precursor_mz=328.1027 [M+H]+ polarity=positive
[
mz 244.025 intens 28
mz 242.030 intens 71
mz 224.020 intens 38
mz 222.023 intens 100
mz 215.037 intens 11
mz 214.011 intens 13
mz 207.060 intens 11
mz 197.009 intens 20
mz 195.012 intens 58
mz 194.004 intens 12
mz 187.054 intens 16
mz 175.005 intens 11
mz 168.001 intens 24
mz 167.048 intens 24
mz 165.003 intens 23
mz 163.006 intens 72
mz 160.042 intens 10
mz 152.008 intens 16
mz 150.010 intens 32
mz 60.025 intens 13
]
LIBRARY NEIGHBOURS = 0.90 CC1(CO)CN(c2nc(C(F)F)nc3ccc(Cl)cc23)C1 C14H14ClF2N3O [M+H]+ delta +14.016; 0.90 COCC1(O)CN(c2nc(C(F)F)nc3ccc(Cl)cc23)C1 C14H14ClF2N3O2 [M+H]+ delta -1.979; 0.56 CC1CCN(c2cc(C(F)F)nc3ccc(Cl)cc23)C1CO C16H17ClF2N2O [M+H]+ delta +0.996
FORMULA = C15H16ClF2N3O
FRAGMENTS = 242.030 C10H7ClF2N3+; 222.023 C10H6ClFN3+; 215.037 C12H8ClN2+; 195.012 C9H5ClFN2+; 194.004 C9H4ClFN2+; 175.005 C9H4ClN2+; 163.006 C8H4ClN2+
SMILES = COCC1(C)CN(c2nc(C(F)F)nc3ccc(Cl)cc23)C1
NAME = 6-chloro-2-(difluoromethyl)-4-[3-(methoxymethyl)-3-methylazetidin-1-yl]quinazoline
INSTRUMENT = Bruker timsTOF Pro 2
COLLISION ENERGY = 60 eV
CCS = 173.4
